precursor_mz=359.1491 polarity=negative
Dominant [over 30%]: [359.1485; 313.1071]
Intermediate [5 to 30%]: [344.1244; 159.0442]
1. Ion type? [M-H]-
2. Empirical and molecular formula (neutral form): C20H24O6
3. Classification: Aryltetralin lignans
4. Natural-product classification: Shikimates and Phenylpropanoids / Lignans
5. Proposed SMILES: COc1cc(C2c3cc(O)c(OC)cc3CC(CO)C2CO)ccc1O
6. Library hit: Isolariciresinol
7. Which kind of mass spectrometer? Orbitrap ID-X
8. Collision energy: stepped or merged NCE 20/45/60
